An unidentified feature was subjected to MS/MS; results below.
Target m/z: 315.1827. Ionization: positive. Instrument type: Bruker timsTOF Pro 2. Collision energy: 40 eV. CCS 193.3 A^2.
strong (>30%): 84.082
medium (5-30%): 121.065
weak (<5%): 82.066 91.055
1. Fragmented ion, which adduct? [M+H]+
2. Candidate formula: C17H22N4O2
3. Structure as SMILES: COc1cccc(CNC(=O)c2cnn(C3CCCNC3)c2)c1
